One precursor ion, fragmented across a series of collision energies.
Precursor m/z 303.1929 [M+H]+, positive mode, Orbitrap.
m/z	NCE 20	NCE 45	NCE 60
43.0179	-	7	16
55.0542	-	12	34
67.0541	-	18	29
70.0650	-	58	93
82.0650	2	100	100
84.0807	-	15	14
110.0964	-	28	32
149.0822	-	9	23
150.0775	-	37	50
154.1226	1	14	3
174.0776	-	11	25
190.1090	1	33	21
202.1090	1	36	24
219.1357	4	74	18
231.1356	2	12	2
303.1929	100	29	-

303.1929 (C15H23N6O+) dominates at low energy and 82.0650 (C5H8N+) at high energy.
Assign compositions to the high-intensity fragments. 231.1356 C11H15N6+, 219.1357 C10H15N6+, 202.1090 C10H12N5+, 190.1090 C9H12N5+, 174.0776 C8H8N5+, 154.1226 C9H16NO+, 150.0775 C6H8N5+, 110.0964 C7H12N+. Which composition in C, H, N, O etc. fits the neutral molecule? C15H22N6O. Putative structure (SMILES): C1CC(Nc2nccn3c(C)nnc23)CN1C1CCOCC1.
